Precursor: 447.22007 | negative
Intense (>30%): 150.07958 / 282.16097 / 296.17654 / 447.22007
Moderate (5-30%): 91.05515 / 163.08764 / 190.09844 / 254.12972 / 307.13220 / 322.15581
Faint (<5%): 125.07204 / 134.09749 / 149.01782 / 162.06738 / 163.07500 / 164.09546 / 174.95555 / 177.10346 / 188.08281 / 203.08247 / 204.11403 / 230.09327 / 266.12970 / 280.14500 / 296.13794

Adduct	[M-H]-
Formula	C26H29FN4O2
Fragments	296.17654 C18H22N3O-; 282.16097 C17H20N3O-; 150.07958 C8H10N2O-
Smiles	CC(C)c1nc2c(c(=O)n1CC(=O)NCc1ccc(F)cc1)CCN(Cc1ccccc1)C2
Instrument	Orbitrap ID-X, MSn scans merged into one pseudo-MS2
Collision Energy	stepped or merged NCE 20/30/40/60
